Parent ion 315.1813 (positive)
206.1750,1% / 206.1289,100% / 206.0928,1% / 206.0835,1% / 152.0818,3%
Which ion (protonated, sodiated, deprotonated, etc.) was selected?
[M+H]+
Mass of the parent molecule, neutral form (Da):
314.1743
Formula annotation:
C17H22N4O2
So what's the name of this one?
2-methoxy-3-(3-{[(2-methylpyridin-4-yl)oxy]methyl}piperidin-1-yl)pyrazine
Structure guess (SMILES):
COc1nccnc1N1CCCC(COc2ccnc(C)c2)C1
MS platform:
Orbitrap ID-X
Collision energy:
NCE 20
